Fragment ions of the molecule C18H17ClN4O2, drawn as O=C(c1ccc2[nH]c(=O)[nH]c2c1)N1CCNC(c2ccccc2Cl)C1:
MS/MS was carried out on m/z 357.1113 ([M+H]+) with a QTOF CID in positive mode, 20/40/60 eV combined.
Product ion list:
        Mass       height   Annotation
======================================
     105.046          173      C6H5N2+
     133.041          363
     161.036          999
     197.085           34  C10H14ClN2+
     204.077          154  C10H10N3O2+
     357.112           88 C18H18ClN4O2+
CCS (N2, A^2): 188.3
